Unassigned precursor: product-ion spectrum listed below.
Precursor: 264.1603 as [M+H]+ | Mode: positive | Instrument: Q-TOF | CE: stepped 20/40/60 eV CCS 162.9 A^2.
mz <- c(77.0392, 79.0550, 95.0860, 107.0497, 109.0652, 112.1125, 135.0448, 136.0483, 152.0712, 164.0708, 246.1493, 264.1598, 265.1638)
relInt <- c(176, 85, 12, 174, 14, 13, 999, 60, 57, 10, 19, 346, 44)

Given [M+H]+, one obtains M = 264.1603 - 1.0073 = 263.1530 Da.
Considering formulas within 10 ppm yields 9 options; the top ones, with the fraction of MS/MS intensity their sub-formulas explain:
C8H21N7OS +0.7 ppm, 72%
C15H21NO3 +3.3 ppm, 94%
C10H22ClN5O +6.6 ppm, 67%
The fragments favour C15H21NO3 (+3.3 ppm; RDBE 6).
Can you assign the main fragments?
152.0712 C8H10NO2+, loss of C7H12O
135.0448 C8H7O2+, loss of C7H15NO
107.0497 C7H7O+, loss of C8H15NO2
79.0550 C6H7+, loss of C9H15NO3
77.0392 C6H5+, loss of C9H17NO3; phenyl
Final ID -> Cc1ccc(C(=O)NCCC2CCCCO2)cc1O | C15H21NO3
